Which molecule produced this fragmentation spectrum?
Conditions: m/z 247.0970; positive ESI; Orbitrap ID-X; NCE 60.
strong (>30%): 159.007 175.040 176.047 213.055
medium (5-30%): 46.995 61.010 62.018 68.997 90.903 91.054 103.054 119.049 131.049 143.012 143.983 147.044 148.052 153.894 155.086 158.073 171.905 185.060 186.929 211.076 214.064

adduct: [M+H]+
formula: C14H14O4
smiles: c1cc(=O)oc2cc3c(cc12)CC(O)C(C)(C)O3
name: Decursinol
